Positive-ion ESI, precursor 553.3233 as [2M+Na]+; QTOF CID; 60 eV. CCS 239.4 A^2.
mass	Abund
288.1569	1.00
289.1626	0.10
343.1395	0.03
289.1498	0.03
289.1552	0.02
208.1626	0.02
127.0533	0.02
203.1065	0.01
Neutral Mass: 265.1678
Formula: C15H23NO3
Fragments: 288.1569 C15H23NNaO3+
Smiles: C1(C(=O)NCC2(C(=O)OC)CCCC2)CC=CCC1
